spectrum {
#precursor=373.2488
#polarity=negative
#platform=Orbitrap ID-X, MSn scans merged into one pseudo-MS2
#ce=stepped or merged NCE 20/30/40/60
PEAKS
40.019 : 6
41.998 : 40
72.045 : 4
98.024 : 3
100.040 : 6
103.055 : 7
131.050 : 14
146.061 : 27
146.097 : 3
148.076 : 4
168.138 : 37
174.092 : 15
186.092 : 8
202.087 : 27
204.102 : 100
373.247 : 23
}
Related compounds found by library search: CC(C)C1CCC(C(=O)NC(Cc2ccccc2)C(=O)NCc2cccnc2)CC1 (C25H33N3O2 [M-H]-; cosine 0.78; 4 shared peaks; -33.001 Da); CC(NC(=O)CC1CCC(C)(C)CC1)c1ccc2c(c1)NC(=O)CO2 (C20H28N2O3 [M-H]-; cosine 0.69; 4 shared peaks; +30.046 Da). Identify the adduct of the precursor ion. [M-H]-. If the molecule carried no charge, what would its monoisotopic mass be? 374.2569. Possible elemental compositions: C16H35N6O2P (+0.4 ppm), C17H34F4N2O2 (+1.2 ppm), C22H34N2O3 (-2.3 ppm), C20H33F3N2O (+4.2 ppm), C18H30N8O (+4.9 ppm); 11 CHNOPSFCl formulas within 5 ppm. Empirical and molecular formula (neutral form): C22H34N2O3. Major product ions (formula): 204.102 C12H14NO2-, 168.138 C10H18NO-, 41.998 CNO-. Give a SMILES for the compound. CC(CO)NC(=O)C(Cc1ccccc1)NC(=O)C1CCC(C(C)C)CC1.
